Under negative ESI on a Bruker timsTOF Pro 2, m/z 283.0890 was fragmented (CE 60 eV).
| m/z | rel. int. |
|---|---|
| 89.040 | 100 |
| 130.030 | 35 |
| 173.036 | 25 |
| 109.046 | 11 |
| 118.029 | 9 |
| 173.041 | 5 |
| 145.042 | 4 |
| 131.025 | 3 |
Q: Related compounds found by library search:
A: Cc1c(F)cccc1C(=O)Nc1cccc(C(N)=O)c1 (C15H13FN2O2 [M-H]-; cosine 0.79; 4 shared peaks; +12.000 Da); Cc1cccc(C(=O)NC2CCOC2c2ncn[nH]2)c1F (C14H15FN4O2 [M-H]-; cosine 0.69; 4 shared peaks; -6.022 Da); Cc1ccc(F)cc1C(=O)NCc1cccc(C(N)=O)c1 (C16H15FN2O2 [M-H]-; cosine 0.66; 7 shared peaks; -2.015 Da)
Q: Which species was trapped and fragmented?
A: [M-H]-
Q: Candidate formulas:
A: C16H13FN2O2 (+0.6 ppm), C11H16F4N2S (-2.7 ppm), C8H20N4O3S2 (-4.9 ppm), C11H13F5N2O (+5.2 ppm), C11H19F2O4P (-9.2 ppm); 32 CHNOPSFCl formulas within 10 ppm
Q: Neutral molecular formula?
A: C16H13FN2O2
Q: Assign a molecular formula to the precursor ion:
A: C16H12FN2O2-
Q: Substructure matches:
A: amide; lactam; benzene ring; aryl fluoride
Q: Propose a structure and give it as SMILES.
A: Cc1ccc(C(=O)Nc2ccc3c(c2)CC(=O)N3)cc1F
Q: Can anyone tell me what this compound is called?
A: 3-fluoro-4-methyl-N-(2-oxo-2,3-dihydro-1H-indol-5-yl)benzamide
